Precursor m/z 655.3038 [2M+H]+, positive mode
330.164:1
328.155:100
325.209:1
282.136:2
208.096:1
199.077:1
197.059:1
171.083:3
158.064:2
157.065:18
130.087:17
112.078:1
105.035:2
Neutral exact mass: 327.1471. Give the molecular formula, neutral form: C19H21NO4. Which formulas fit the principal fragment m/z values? 328.155 C19H22NO4+, 157.065 C11H9O+, 130.087 C6H12NO2+. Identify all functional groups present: carboxylic acid, amide, benzene ring, pyrrolidine, furan. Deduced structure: CC1(C(=O)O)CCN(C(=O)CCc2ccc(-c3ccccc3)o2)C1. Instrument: Bruker timsTOF Pro 2. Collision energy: stepped 20/40/60 eV. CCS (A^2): 250.2.
